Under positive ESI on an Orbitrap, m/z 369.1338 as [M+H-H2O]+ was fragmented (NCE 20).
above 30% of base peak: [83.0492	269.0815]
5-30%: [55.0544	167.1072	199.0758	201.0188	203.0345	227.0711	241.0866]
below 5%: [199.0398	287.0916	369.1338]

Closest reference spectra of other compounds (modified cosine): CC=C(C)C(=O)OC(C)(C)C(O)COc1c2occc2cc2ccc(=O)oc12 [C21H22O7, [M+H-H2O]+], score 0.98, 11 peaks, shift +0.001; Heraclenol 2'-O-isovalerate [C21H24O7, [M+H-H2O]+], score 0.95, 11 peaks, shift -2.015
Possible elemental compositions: C16H19N8O2P (+0.6 ppm), C21H22O7 (+1.4 ppm), C9H22F4N6O4S (+3.0 ppm), C16H23ClN4O5 (+3.6 ppm), C15H24ClN6O2P (-4.1 ppm); 63 CHNOPSFCl formulas within 5 ppm
What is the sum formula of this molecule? C21H22O7
Which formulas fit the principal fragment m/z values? 269.0815 C16H13O4+, 241.0866 C15H13O3+, 83.0492 C5H7O+
Can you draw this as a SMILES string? CC=C(C)C(=O)OC(COc1c2occc2cc2ccc(=O)oc12)C(C)(C)O
What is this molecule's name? Tomasin
